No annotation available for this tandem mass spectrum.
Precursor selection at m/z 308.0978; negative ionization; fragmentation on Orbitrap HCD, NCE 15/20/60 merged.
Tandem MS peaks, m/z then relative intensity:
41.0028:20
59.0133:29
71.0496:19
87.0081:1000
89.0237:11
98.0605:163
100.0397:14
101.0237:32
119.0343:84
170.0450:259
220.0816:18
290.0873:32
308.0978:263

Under [M-H]-, neutral M equals 308.0978 + 1.0073 = 309.1051 Da.
19 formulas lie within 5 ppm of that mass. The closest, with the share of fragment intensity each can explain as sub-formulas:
C12H20FNO5S +1.5 ppm, 97%
C11H19NO9 -2.9 ppm, 100%
C7H15F4N5O4 -3.0 ppm, 85%
C8H19F3N3O4P -4.7 ppm, 85%
Since C11H19NO9 explains more fragment intensity than any rival, it was chosen (-2.9 ppm, RDBE 3).
Can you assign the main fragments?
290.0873 C11H16NO8-, loss of water (H2O)
170.0450 C7H8NO4-, loss of C4H10O5
119.0343 C4H7O4-, loss of C7H11NO5
101.0237 C4H5O3-, loss of C7H13NO6
98.0605 C5H8NO-, loss of C6H10O8
87.0081 C3H3O3-, loss of C8H15NO6
Annotation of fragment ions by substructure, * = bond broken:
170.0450 *C1OC(*)(O)CC(O)C1NC(C)=O
87.0081 *CC(*)(O)C(=O)O
The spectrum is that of N-acetylneuraminic acid, C11H19NO9, SMILES CC(=O)NC1C(O)CC(O)(C(=O)O)OC1C(O)C(O)CO.
Positional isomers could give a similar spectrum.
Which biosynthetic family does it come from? Carbohydrates; Aminosugars and aminoglycosides
